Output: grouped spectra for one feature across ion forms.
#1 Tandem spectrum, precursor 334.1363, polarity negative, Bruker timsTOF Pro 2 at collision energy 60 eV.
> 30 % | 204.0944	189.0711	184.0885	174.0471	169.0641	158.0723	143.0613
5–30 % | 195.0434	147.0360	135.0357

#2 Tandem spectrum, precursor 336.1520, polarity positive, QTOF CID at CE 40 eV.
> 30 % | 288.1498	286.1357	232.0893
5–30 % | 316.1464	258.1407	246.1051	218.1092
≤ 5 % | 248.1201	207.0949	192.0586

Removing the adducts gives 335.1436 from 334.1363 as [M-H]-, 335.1447 from 336.1520 as [M+H]+.
- Which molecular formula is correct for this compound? C17H19F2N3O2
- Dominant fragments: from the [M-H]- precursor, 204.0944 C11H11FN3-, 184.0885 C11H10N3-
- SMILES: c1c(NC(=O)C2(F)CCOCC2)ccc(-n2nc(C)cc2C)c1F
